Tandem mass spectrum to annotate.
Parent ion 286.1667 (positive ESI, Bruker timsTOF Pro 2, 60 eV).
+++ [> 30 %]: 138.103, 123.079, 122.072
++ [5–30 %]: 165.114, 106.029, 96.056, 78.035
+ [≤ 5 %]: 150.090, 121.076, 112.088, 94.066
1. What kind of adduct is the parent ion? [M+H]+
2. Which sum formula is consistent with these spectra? C15H19N5O
3. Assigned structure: CC(C)c1nnc2n1CCN(C(=O)c1ccncc1)C2C
